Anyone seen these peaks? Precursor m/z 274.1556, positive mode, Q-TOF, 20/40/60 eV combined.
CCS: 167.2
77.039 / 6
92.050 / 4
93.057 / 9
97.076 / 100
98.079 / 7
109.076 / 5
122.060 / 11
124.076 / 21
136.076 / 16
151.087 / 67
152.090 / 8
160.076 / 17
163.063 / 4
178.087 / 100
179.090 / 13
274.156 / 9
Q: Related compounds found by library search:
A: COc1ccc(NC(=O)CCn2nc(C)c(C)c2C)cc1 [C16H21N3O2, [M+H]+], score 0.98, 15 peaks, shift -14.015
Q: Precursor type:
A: [M+H]+
Q: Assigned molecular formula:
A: C15H19N3O2
Q: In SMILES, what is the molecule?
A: COc1ccc(NC(=O)CCn2nc(C)cc2C)cc1
